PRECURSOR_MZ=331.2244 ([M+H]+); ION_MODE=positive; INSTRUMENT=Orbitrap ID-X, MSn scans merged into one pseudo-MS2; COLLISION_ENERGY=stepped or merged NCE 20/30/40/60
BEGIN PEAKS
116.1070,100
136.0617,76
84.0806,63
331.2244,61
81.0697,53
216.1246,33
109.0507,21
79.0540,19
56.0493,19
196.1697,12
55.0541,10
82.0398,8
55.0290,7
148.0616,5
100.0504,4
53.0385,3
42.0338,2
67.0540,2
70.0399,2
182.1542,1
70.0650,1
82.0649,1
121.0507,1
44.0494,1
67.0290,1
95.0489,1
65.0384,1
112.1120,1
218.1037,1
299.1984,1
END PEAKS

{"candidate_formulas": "C19H29F3O (+0.2 ppm), C17H26N6O (+1.0 ppm), C15H31N4O2P (-4.1 ppm), C16H31ClN4O (-4.6 ppm), C12H26F4N6 (+4.9 ppm); 10 CHNOPSFCl formulas within 5 ppm", "formula": "C17H26N6O", "diagnostic_ions": "84.0806 = tetrahydropyridinium (piperidine type)", "groups": "methoxy, tertiary amine, piperidine", "smiles": "COC1CCN(C2(CNc3cncc4ncnn34)CCCC2)CC1"}
